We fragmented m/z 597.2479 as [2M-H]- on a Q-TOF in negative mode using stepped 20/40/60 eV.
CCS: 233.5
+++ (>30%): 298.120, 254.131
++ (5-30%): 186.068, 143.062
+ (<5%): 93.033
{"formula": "C16H17N3O3", "fragments": "298.120 C16H16N3O3-, 254.131 C15H16N3O-, 143.062 C9H7N2-", "smiles": "O=C(O)C1CCCN(C(=O)c2cncn2-c2ccccc2)C1"}
